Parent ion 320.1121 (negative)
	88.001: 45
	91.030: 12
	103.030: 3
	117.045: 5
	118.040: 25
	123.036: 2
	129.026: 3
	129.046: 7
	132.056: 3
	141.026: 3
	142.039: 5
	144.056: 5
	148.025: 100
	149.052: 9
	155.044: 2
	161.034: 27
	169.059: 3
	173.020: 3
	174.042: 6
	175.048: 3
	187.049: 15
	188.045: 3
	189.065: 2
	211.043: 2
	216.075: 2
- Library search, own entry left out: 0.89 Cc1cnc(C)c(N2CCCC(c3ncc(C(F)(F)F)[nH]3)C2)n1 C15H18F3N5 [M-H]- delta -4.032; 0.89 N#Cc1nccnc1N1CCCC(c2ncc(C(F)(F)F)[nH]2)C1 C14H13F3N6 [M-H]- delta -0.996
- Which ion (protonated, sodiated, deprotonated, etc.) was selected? [M-H]-
- Formulas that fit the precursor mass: C15H14F3N5 (-2.3 ppm), C9H19ClF3N5O2 (+4.5 ppm), C8H19F3N5O3P (+5.0 ppm), C13H24NO4PS (+9.4 ppm); 48 CHNOPSFCl formulas within 10 ppm
- Composition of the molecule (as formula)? C15H14F3N5
- Please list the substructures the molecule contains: nitrile, pyridine, piperidine, imidazole, trifluoromethyl
- Molecular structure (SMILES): N#Cc1ccnc(N2CCCC(c3ncc(C(F)(F)F)[nH]3)C2)c1
- Name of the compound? 2-{3-[5-(trifluoromethyl)-1H-imidazol-2-yl]piperidin-1-yl}pyridine-4-carbonitrile
- Instrument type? Bruker timsTOF Pro 2
- Energy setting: 60 eV
- Collision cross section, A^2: 172.4
